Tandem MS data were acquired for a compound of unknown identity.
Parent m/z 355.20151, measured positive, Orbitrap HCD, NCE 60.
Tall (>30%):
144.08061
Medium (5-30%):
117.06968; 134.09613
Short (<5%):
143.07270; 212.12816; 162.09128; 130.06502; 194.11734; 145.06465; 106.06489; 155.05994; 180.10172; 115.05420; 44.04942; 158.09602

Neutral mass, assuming [M+H]+: 355.20151 - 1.0073 = 354.1942 Da.
Filtering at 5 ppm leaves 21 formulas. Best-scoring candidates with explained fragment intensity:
C21H26N2O3 -0.3 ppm, 100%
C16H27ClN6O +2.1 ppm, 97%
C18H27FN2O4 -3.5 ppm, 99%
The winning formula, C21H26N2O3, shows a -0.3 ppm deviation and RDBE 10.
Product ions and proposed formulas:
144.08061 C10H10N+, loss of C11H17NO3
143.07270 C10H9N+, loss of C11H18NO3
134.09613 C9H12N+, loss of C12H15NO3
117.06968 C9H9+, loss of C12H18N2O3
Pieces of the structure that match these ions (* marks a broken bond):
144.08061 *CCc1c(*)[nH]c2ccccc12
143.07270 *CCc1c(*)[nH]c2ccccc12
Natural-product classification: Alkaloids; Tryptophan alkaloids; Yohimbine-like alkaloids
Identification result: .beta.-Yohimbine (C21H26N2O3) with SMILES COC(=O)C1C(O)CCC2CN3CCc4c([nH]c5ccccc45)C3CC21.
